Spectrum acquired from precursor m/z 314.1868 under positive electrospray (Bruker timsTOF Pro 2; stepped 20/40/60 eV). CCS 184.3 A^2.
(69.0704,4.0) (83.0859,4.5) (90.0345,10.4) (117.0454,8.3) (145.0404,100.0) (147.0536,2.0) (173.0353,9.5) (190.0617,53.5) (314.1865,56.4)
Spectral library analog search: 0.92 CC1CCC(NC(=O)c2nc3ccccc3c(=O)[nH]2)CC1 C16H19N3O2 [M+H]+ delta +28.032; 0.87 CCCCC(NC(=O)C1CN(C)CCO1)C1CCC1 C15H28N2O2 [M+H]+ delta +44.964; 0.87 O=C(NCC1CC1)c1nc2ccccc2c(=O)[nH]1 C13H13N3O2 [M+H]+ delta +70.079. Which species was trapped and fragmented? [M+H]+. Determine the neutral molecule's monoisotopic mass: 313.1790. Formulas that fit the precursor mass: C18H23N3O2 (+1.6 ppm), C15H24FN3O3 (-2.1 ppm), C8H24FN9OS (-4.3 ppm), C16H22F3N3 (+9.4 ppm), C13H21F2N7 (-10.0 ppm); 26 CHNOPSFCl formulas within 10 ppm. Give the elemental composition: C18H23N3O2. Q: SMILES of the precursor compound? CCCC1CCC(NC(=O)c2nc3ccccc3c(=O)[nH]2)CC1.
